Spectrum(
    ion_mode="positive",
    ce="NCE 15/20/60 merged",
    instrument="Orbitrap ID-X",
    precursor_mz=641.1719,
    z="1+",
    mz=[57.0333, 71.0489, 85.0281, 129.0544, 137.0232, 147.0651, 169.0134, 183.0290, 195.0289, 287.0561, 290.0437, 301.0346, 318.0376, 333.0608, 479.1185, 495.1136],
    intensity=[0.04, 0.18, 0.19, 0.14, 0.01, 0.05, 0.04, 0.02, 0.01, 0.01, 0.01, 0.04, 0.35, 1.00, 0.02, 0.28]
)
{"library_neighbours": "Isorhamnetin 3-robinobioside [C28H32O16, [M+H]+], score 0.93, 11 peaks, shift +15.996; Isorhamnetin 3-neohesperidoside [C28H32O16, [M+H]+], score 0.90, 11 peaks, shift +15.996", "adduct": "[M+H]+", "formula": "C28H32O17", "neutral_losses": "C6H10O4 (an anhydro-deoxyhexose) to 495.1136", "class": "Flavonoids / Flavonoid glycosides", "smiles": "COc1cc(O)c2c(=O)c(OC3OC(C)C(O)C(O)C3O)c(-c3ccc(O)c(O)c3)oc2c1OC1OC(CO)C(O)C(O)C1O"}
